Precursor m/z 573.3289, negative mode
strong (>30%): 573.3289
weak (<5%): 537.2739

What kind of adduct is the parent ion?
[M-H]-
Monoisotopic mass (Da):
574.3382
From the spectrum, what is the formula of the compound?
C33H45F3N2O3
2D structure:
CC1(C)C(=O)C(C#N)=CC2(C)C1CCC1(C)C2CC(=O)C2C3CC(C)(C)CCC3(C(=O)NCC(F)(F)F)CCC21C
Name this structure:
CDDO-dhTFEA
Which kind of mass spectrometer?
Orbitrap ID-X
Collision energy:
NCE 20
